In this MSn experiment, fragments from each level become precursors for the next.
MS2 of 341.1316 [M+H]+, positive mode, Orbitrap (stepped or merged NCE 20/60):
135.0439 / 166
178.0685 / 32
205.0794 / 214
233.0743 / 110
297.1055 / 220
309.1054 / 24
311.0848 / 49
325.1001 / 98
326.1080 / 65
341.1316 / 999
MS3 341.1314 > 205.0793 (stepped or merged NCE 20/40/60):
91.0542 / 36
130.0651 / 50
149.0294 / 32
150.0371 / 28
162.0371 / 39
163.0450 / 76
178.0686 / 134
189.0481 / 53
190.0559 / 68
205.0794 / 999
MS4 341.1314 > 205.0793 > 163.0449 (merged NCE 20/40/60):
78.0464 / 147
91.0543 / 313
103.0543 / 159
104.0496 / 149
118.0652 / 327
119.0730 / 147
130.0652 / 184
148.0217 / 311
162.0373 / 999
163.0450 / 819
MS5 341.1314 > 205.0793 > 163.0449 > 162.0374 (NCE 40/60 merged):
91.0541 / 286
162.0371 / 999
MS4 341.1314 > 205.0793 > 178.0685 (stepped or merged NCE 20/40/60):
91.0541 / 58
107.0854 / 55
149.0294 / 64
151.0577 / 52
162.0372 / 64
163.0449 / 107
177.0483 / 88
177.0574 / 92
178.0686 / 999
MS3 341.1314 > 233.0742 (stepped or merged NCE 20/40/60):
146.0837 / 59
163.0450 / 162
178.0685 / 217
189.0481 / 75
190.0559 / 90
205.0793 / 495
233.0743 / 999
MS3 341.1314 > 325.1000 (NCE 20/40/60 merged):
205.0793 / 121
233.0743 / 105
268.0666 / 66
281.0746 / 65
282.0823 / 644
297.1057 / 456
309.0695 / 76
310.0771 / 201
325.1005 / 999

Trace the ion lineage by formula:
C19H21N2O2S+ -(C8H8O2)-> C11H13N2S+ -(C2H4N)-> C9H9NS+ -(H)-> C9H8NS+
C19H21N2O2S+ -(C8H8O2)-> C11H13N2S+ -(CHN)-> C10H12NS+
C19H21N2O2S+ -(C7H8O)-> C12H13N2OS+
C19H21N2O2S+ -(CH4)-> C18H17N2O2S+
Q: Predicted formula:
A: C19H20N2O2S
Q: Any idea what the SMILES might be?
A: CCc1c(C)nc2sc(C(=O)c3ccc(OC)cc3)c(N)c2c1C
